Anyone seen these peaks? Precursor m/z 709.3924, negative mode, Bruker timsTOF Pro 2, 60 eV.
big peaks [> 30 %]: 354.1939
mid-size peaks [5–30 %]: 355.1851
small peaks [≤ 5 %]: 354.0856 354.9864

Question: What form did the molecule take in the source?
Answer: [2M-H]-
Question: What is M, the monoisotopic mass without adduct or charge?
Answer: 355.2008
Question: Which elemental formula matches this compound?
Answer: C19H25N5O2
Question: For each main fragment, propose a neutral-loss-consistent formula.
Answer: 354.1939 C19H24N5O2-
